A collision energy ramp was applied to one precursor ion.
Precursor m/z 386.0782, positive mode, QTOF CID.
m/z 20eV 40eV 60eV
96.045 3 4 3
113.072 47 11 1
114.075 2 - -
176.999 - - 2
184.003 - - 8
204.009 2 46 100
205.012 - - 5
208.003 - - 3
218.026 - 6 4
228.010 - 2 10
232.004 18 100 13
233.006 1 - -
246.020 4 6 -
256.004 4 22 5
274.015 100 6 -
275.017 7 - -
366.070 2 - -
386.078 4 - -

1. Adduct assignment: [M+H]+
2. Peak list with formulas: 274.015 C11H7F3NO2S+; 256.004 C11H5F3NOS+; 232.004 C9H5F3NOS+; 113.072 C5H9N2O+
3. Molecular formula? C16H14F3N3O3S
4. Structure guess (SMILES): FC(F)(F)c1ccc2c(c1)NC(=O)C(CC(=O)NCc1cc(C)no1)S2
